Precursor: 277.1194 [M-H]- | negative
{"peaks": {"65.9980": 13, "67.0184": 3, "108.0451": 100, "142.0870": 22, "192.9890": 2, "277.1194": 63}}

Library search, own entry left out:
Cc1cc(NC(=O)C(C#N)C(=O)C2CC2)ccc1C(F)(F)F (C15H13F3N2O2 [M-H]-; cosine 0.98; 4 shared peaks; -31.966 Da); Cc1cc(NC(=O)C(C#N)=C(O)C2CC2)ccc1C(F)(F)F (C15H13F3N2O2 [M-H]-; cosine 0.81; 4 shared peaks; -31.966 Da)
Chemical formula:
C14H18N2O4
Which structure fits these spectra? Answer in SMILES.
O=C(O)CC1CCN(C(=O)c2cc(C3CC3)on2)CC1
MS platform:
Orbitrap ID-X
CE:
merged NCE 20/30/60
